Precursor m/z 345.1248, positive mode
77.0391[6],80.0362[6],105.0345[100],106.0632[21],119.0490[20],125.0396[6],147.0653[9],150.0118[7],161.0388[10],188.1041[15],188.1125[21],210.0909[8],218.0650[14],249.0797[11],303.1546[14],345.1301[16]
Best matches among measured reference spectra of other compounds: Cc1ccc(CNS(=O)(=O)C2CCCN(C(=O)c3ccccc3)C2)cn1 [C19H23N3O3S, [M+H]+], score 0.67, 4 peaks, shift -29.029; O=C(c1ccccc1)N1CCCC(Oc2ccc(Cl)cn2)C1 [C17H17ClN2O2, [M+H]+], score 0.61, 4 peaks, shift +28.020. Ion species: [M+Na]+. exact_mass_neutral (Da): 322.1351. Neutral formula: C16H22N2O3S. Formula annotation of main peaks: 119.0490 C8H7O+, 106.0632 C5H9NNa+, 105.0345 C7H5O+. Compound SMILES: O=C(c1ccccc1)N1CCCC(S(=O)(=O)N2CCCC2)C1. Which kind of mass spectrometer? Bruker timsTOF Pro 2. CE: 40 eV. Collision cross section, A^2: 178.6.
